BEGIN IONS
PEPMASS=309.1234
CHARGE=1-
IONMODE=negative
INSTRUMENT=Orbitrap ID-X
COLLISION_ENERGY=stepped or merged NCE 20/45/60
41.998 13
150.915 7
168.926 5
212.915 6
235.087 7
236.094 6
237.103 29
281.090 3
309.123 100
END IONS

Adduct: [M-H]-
Which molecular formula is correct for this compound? C18H18N2O3
Give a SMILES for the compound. CCOC(=O)c1c(C)[nH]c(C=C2C(=O)Nc3ccccc32)c1C
Annotated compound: VEGF Receptor 2 Kinase Inhibitor I
